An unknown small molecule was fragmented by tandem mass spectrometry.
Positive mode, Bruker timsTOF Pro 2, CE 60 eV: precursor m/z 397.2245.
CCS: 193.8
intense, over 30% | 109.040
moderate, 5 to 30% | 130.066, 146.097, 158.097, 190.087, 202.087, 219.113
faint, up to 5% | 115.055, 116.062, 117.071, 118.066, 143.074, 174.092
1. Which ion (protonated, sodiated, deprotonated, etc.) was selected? [M+H]+
2. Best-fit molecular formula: C22H28N4O3
3. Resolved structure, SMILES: CCC(CC)n1nc(C)cc1C(=O)N1CCc2c(cccc2N2CCOC2=O)C1
